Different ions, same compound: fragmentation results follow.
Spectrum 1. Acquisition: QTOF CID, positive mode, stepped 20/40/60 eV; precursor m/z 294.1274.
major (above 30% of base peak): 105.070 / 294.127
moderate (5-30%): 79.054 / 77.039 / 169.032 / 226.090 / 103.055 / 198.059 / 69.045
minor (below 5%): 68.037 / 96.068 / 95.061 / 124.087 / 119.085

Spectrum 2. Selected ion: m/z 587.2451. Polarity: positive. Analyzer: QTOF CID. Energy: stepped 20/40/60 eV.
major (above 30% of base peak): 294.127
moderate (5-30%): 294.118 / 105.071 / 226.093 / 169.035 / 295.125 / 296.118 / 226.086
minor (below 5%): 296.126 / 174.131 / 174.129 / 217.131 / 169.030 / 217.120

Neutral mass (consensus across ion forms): 293.1201 from 294.1274 as [M+H]+; 293.1189 from 587.2451 as [2M+H]+
FORMULA	C14H19N3O2S
FRAGMENTS	from the [2M+H]+ precursor, 294.127 C14H20N3O2S+, 105.071 C8H9+
SMILES	Cc1ccc(C)c(S(=O)(=O)NCCCn2ccnc2)c1
